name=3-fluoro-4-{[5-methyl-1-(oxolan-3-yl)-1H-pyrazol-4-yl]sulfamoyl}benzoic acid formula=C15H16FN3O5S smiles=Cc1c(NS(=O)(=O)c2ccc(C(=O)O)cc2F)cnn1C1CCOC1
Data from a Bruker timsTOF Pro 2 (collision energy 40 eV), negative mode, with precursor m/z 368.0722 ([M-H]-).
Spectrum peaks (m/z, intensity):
below 5%:
140.0499, 155.0612, 168.0570
5-30%:
95.0305, 158.9923
above 30% of base peak:
169.0643, 240.1147
